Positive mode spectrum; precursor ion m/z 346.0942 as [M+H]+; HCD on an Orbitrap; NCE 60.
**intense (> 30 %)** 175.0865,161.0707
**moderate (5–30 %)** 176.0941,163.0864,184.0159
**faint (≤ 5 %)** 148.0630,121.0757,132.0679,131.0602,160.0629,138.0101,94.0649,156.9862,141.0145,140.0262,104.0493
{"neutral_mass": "345.0880", "precursor_ion": "C17H17ClN3O3+", "fragments": "184.0159 C8H7ClNO2+; 175.0865 C10H11N2O+; 163.0864 C9H11N2O+; 161.0707 C9H9N2O+; 121.0757 C7H9N2+", "formula": "C17H16ClN3O3", "rdbe": "11", "groups": "carboxylic acid, aniline nitrogen, benzene ring, imidazole, aryl chloride", "smiles": "Cn1c(=O)n(C)c2cc(CNc3ccc(Cl)c(C(=O)O)c3)ccc21"}
